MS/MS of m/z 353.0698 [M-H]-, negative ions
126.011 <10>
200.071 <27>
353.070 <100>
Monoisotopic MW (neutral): 354.0771
Formula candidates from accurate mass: C14H20F2O4S2 (-0.1 ppm), C19H15ClN2O3 (-0.1 ppm), C11H17Cl2FN6O2 (-0.9 ppm), C14H24Cl2N2S2 (+3.6 ppm), C13H19FO8S (-3.9 ppm); 61 CHNOPSFCl formulas within 5 ppm
Anyone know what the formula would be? C19H15ClN2O3
Give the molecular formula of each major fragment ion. 200.071 C12H10NO2-, 126.011 C6H5ClN-
Annotated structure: O=C(Nc1cccc(Cl)c1)c1oc2ccccc2c1NC(=O)C1CC1
MS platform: Orbitrap ID-X
Which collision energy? 20% (normalized)
